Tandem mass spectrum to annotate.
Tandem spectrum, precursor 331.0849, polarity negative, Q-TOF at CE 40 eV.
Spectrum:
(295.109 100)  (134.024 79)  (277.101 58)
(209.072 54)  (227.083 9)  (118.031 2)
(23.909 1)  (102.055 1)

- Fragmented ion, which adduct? [M+Cl]-
- What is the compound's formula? C17H16N2O3
- Structure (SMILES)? O=C(Nc1ccccc1O)c1cccc(NC(=O)C2CC2)c1
- Name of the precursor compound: 3-cyclopropaneamido-N-(2-hydroxyphenyl)benzamide
